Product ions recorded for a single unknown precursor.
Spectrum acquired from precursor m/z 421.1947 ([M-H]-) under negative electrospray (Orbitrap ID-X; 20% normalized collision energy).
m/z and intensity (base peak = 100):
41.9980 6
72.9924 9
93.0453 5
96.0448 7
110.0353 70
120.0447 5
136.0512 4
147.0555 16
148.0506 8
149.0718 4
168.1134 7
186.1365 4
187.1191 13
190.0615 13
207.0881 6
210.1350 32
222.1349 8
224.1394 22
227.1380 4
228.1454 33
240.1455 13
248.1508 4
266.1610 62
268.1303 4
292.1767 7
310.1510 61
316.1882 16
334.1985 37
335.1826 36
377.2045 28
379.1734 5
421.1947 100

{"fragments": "310.1510 C13H20N5O4-, 266.1610 C12H20N5O2-, 110.0353 C4H4N3O-", "formula": "C17H26N8O5", "rdbe": "9", "smiles": "CN(CCC(N)CC(=O)NC1C=CC(n2ccc(N)nc2=O)OC1C(=O)O)C(=N)N", "name": "Blasticidin S"}
